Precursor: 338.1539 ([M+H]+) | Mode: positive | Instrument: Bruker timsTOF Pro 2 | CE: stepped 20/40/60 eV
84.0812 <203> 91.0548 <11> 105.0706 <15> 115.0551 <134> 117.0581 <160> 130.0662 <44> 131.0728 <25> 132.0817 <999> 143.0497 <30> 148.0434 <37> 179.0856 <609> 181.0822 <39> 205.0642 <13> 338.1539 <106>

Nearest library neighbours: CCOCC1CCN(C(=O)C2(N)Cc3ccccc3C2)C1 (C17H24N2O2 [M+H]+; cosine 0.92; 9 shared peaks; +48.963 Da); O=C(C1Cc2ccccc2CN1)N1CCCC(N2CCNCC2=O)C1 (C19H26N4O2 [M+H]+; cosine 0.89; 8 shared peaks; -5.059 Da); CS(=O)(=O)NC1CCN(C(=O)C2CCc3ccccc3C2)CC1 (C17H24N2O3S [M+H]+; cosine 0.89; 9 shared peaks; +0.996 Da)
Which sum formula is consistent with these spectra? C16H23N3O3S
Which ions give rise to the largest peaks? 132.0817 C9H10N+, 117.0581 C8H7N+, 84.0812 C5H10N+
Diagnostic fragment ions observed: 84.0812 = tetrahydropyridinium (piperidine type)
What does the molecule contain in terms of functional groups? amide, primary amine, sulfonamide, benzene ring, piperidine
Proposed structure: CNS(=O)(=O)C1CCCN(C(=O)C2(N)Cc3ccccc3C2)C1
